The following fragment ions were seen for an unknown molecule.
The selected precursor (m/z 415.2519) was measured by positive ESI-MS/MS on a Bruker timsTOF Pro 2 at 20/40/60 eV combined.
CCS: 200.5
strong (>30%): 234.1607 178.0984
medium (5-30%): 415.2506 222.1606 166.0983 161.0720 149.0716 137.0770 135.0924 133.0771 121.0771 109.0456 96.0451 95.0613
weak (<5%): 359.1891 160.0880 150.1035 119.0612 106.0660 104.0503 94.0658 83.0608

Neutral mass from [M+H]+: 415.2519 - 1.0073 = 414.2446 Da.
Of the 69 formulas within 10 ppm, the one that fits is C23H31FN4O2 (+3.7 ppm, RDBE 10).
Diagnostic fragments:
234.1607 C13H20N3O+, loss of C10H12FNO
222.1606 C12H20N3O+, loss of C11H12FNO
137.0770 C9H10F+, loss of C14H22N4O2
109.0456 C7H6F+, loss of C16H26N4O2; fluorobenzyl
Pretty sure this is Cn1cc(C2C(CNC(=O)C(C)(C)c3cccc(F)c3)CC(=O)N2C(C)(C)C)cn1 - formula checks out as C23H31FN4O2.
